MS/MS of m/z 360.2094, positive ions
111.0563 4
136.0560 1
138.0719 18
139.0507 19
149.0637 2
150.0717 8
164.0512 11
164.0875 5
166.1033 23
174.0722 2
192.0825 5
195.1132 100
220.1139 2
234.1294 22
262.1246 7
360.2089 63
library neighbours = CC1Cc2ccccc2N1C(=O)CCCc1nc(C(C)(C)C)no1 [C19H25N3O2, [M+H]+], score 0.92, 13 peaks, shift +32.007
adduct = [M+H]+
neutral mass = 359.2009
formula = C20H26FN3O2
precursor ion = C20H27FN3O2+
groups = amide; benzene ring; aryl fluoride
smiles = Cc1ccc(F)c2c1N(C(=O)CCCc1nc(C(C)(C)C)no1)CCC2
instrument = Bruker timsTOF Pro 2
collision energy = 20/40/60 eV combined
ccs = 188.2
